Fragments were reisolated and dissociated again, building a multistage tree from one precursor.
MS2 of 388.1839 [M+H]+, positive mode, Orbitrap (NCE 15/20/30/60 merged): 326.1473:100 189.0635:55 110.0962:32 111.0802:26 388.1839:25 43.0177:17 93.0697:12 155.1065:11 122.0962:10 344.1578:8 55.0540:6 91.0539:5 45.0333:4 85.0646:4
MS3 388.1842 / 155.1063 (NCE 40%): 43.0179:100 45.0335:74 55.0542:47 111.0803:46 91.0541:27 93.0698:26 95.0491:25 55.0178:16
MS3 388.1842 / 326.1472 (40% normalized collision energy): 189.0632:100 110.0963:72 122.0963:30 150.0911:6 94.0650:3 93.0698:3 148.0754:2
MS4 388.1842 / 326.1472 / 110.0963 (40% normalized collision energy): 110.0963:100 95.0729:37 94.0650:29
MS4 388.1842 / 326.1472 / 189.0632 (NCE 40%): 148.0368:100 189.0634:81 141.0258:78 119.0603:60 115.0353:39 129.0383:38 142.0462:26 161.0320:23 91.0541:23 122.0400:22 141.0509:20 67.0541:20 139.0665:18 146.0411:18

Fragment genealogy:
C18H25F3N3O3+, minus C9H10F3N3O gives C9H15O2+
C18H25F3N3O3+, minus C2H6O2 gives C16H19F3N3O+, minus C9H7F3N2O gives C7H12N+
C18H25F3N3O3+, minus C2H6O2 gives C16H19F3N3O+, minus C8H11NO gives C8H8F3N2+
Which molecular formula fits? C18H24F3N3O3. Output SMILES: CC1(C2CCCN(C(=O)Cn3nc(C(F)(F)F)c4c3CCC4)C2)OCCO1.
